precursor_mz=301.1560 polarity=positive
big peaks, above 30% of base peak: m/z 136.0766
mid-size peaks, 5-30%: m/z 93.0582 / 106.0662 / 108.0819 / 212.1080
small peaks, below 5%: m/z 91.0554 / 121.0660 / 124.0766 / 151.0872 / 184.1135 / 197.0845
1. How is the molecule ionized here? [M+H]+
2. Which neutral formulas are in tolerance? C16H25ClO3 (-1.7 ppm), C10H26ClN4O2P (+1.8 ppm), C17H20N2O3 (+4.4 ppm); 32 CHNOPSFCl formulas within 10 ppm
3. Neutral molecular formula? C17H20N2O3
4. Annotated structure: COC(C(=O)NCc1c(C)cc(C)[nH]c1=O)c1ccccc1
5. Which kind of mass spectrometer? Bruker timsTOF Pro 2
6. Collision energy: 40 eV
